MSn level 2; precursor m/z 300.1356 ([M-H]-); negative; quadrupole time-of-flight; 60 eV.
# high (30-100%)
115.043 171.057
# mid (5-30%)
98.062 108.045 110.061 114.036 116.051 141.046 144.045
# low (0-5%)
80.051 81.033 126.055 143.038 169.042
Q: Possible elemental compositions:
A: C16H19N3O3 (+0.8 ppm), C9H24FN5OS2 (+7.5 ppm), C10H24ClN3O5 (+8.1 ppm), C9H24N3O6P (+8.6 ppm); 31 CHNOPSFCl formulas within 10 ppm
Q: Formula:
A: C16H19N3O3
Q: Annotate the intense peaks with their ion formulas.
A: 171.057 C10H7N2O-; 144.045 C9H6NO-; 141.046 C9H5N2-; 116.051 C8H6N-; 115.043 C8H5N-; 114.036 C8H4N-; 110.061 C6H8NO-; 108.045 C6H6NO-
Q: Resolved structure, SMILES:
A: NC(=O)C1(CNC(=O)c2ccc3cc[nH]c3c2)CCOCC1
